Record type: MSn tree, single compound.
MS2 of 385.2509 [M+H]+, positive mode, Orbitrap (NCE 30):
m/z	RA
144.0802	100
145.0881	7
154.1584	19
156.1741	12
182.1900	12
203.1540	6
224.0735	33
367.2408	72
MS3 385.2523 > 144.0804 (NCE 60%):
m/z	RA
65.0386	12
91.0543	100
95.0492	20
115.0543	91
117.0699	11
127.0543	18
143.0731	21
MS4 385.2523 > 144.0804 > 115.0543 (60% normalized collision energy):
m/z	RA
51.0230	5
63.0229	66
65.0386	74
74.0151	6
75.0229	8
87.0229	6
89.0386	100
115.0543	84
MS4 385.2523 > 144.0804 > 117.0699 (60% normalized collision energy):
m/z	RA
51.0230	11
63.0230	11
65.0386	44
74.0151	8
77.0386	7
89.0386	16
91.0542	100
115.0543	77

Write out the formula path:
C20H37N2O3S+ -(C10H27NO3S)-> C10H10N+ -(CH3N)-> C9H7+
C20H37N2O3S+ -(C10H27NO3S)-> C10H10N+ -(CHN)-> C9H9+
formula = C20H36N2O3S
class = Phenylbutylamines
smiles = CCCCCCCN(CC)CCCC(O)c1ccc(NS(C)(=O)=O)cc1
name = Ibutilide
